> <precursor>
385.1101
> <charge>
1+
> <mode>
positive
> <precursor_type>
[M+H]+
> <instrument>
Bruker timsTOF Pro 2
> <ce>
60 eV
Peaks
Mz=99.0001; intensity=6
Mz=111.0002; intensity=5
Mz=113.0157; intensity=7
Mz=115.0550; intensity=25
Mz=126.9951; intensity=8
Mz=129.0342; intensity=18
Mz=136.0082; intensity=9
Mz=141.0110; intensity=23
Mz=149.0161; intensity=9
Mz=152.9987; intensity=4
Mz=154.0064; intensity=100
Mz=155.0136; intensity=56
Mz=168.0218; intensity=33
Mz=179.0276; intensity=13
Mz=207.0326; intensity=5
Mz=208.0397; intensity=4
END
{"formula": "C16H21ClN4O3S", "smiles": "c1(Cl)ccc(OC)c(-n2cc(S(=O)(=O)N3CCC(N)CC3C)cn2)c1", "name": "1-{[1-(5-chloro-2-methoxyphenyl)-1H-pyrazol-4-yl]sulfonyl}-2-methylpiperidin-4-amine"}
